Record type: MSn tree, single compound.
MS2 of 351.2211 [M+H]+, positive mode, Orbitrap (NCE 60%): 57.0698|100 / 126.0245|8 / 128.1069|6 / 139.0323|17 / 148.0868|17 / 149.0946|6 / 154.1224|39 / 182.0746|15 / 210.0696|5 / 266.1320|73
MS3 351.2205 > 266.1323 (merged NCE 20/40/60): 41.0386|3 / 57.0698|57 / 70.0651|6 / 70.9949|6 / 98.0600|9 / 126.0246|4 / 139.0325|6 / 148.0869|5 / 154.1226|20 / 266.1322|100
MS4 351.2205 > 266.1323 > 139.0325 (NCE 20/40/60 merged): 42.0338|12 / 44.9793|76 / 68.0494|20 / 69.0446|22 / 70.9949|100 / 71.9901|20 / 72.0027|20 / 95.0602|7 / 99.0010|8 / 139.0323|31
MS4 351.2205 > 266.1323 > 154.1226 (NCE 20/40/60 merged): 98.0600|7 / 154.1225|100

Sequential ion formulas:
C18H31N4OS+ -(C5H11N)-> C13H20N3OS+ -(C7H13NO)-> C6H7N2S+
C18H31N4OS+ -(C5H11N)-> C13H20N3OS+ -(C4H4N2S)-> C9H16NO+
Q: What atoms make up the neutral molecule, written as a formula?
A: C18H30N4OS
Q: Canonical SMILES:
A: CC(C)(C)C(=O)N1CCN(c2nc(CN3CCCCC3)cs2)CC1
Q: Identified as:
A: 2,2-DIMETHYL-1-(4-{4-[(PIPERIDIN-1-YL)METHYL]-1,3-THIAZOL-2-YL}PIPERAZIN-1-YL)PROPAN-1-ONE
